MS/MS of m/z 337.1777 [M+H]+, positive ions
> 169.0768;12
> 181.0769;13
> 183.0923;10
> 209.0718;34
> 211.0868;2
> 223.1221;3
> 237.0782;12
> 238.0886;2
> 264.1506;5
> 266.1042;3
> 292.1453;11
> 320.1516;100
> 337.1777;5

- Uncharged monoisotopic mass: 336.1699
- Which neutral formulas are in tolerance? C18H20N6O (+1.7 ppm), C15H21FN6O2 (-1.7 ppm), C14H28N2O5S (-4.4 ppm); 41 CHNOPSFCl formulas within 10 ppm
- What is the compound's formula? C18H20N6O
- Major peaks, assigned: 320.1516 C18H18N5O+; 237.0782 C13H9N4O+
- What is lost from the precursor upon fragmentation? H3N (ammonia) to 320.1516
- Resolved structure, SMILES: c1ccnc2cccc(-n3nnc(C(=O)NCC(N)C4CC4)c3C)c12
- Which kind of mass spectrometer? Bruker timsTOF Pro 2
- Energy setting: 20 eV
- Collision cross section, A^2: 191.7
